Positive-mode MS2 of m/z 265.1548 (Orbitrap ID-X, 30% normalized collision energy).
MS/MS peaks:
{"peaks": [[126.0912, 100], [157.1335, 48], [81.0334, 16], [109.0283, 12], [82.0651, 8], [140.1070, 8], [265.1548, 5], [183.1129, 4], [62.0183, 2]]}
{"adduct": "[M+H]+", "formula": "C14H20N2O3", "smiles": "CNC(=O)CC1CCN(C(=O)Cc2ccoc2)CC1"}
